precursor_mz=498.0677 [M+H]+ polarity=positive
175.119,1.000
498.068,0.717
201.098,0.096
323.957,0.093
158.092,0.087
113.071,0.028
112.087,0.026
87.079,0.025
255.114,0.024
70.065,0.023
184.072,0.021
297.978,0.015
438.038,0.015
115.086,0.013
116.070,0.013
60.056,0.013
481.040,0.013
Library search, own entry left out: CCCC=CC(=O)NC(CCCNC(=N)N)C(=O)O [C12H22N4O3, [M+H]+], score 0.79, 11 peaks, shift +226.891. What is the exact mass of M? 497.0610. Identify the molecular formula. C17H19N7O5S3. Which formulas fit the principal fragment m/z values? 323.957 C11H6N3O3S3+, 201.098 C7H13N4O3+, 175.119 C6H15N4O2+. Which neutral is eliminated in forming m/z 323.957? C6H14N4O2. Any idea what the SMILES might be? NC(N)=NCCCC(NC(=O)c1sccc1NS(=O)(=O)c1cccc2nsnc12)C(=O)O. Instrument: Orbitrap ID-X. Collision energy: NCE 20.
